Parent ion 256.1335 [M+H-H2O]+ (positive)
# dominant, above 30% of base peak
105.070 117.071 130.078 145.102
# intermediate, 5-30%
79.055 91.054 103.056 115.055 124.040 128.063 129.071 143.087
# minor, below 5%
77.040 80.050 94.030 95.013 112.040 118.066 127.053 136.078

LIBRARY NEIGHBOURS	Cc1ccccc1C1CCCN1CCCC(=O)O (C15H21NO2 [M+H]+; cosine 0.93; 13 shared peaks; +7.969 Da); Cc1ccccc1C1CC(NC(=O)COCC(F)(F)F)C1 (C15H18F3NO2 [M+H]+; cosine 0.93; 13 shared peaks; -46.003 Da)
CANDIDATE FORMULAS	C7H21FN5O3P (+0.7 ppm), C16H19NO3 (+1.1 ppm), C14H21F2NS (+1.9 ppm), C13H20FNO4 (-3.1 ppm), C11H20ClN5O (+4.2 ppm); 13 CHNOPSFCl formulas within 10 ppm
FORMULA	C16H19NO3
FRAGMENTS	145.102 C11H13+; 143.087 C11H11+; 130.078 C10H10+; 129.071 C10H9+; 117.071 C9H9+; 115.055 C9H7+; 105.070 C8H9+; 91.054 C7H7+
RDBE	8
NAME	2-[2-(2-methylphenyl)pyrrolidine-1-carbonyl]cyclopropane-1-carboxylic acid
SMILES	c1ccc(C2CCCN2C(=O)C2CC2C(=O)O)c(C)c1
INSTRUMENT	Bruker timsTOF Pro 2
COLLISION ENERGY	40 eV
CCS	155.7
